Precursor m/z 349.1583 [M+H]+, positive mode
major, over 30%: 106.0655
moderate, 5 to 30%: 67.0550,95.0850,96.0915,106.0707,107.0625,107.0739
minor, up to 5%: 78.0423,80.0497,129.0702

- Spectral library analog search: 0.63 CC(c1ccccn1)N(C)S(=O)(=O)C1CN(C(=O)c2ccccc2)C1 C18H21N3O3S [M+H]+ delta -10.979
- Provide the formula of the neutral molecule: C18H24N2O3S
- Main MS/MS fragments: 106.0655 C7H8N+, 96.0915 C7H12+, 95.0850 C7H11+
- Output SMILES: C=CCNS(=O)(=O)Cc1ccc(NC(=O)C2CC3CCC2C3)cc1
- Instrument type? Bruker timsTOF Pro 2
- CE: 60 eV
- Collision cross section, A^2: 192.4
